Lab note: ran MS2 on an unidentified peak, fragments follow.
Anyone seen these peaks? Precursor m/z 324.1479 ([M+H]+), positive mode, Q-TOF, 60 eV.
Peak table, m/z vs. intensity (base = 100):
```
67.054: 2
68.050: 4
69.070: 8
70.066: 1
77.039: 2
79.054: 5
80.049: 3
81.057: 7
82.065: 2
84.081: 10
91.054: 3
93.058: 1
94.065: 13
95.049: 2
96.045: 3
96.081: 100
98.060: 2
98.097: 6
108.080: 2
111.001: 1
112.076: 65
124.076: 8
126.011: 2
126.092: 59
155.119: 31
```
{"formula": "C16H22ClN3O2", "smiles": "CNC(=O)C1CCN(CCC(=O)Nc2cccc(Cl)c2)CC1"}
